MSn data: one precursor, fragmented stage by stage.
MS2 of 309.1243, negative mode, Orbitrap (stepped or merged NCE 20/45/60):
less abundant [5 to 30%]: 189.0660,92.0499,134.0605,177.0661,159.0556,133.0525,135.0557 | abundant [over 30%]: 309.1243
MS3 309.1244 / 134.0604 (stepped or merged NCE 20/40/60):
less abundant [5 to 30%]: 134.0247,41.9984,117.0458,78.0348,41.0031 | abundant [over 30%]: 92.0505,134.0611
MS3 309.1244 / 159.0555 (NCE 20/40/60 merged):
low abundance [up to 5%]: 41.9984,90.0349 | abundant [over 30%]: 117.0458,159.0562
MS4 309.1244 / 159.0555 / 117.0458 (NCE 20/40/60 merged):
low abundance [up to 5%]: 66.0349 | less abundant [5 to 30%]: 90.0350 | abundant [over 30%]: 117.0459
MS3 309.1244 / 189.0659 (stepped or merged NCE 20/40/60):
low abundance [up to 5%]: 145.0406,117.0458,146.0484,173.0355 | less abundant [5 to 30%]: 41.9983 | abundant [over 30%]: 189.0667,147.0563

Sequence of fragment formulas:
C18H17N2O3-, minus C10H9NO2 gives C8H8NO-
C18H17N2O3-, minus C9H10O2 gives C9H7N2O-, minus C2H2O gives C7H5N2-
C18H17N2O3-, minus C8H8O gives C10H9N2O2-
1. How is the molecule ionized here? [M-H]-
2. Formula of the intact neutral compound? C18H18N2O3
3. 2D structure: CC(=O)Nc1ccc(C(=O)NCC2COc3ccccc32)cc1
4. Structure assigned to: N-[(2,3-dihydro-1-benzofuran-3-yl)methyl]-4-acetamidobenzamide
